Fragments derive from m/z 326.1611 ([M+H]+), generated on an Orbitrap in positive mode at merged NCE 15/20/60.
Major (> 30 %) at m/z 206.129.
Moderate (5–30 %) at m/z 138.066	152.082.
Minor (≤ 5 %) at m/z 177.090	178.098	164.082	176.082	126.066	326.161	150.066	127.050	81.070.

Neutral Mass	325.1539
Formula	C17H19N5O2
Fragments	206.129 C11H16N3O+; 152.082 C7H10N3O+; 138.066 C6H8N3O+
Smiles	COc1cnc(N2CCC(COc3cc(C#N)ccn3)CC2)nc1
